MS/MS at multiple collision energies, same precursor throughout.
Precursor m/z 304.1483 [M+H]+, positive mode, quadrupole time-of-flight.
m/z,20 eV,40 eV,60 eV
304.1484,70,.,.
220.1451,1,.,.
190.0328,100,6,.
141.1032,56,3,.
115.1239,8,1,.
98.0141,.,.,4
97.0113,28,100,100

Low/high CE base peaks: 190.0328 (C10H8NOS+) / 97.0113 (C5H5S+).
{"formula": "C16H21N3OS", "smiles": "CNCC1CCN(C(=O)c2cccn2Cc2cccs2)C1"}
